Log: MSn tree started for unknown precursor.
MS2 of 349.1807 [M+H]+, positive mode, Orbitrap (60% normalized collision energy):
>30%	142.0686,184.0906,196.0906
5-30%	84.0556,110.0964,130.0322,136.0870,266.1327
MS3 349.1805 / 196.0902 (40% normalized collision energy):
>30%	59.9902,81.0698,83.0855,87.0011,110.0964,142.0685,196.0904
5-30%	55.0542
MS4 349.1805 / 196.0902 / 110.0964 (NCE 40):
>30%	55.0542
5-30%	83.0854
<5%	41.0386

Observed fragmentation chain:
C16H25N6OS+, minus C7H11N3O gives C9H14N3S+
1. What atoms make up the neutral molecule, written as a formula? C16H24N6OS
2. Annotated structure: Cn1ncnc1C1(O)CCN(c2nc(C3CCCCC3)ns2)CC1
